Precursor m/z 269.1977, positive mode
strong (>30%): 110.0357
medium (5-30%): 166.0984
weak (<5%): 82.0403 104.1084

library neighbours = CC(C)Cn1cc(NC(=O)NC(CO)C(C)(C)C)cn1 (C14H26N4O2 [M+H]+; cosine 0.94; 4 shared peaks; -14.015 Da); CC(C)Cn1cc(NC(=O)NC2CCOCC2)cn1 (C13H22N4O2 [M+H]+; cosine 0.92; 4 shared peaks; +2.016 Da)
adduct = [M+H]+
formula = C13H24N4O2
groups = alcohol, urea, pyrazole
smiles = CC(C)Cn1cc(NC(=O)N(CCO)C(C)C)cn1
instrument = Bruker timsTOF Pro 2
collision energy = 40 eV
ccs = 169.8
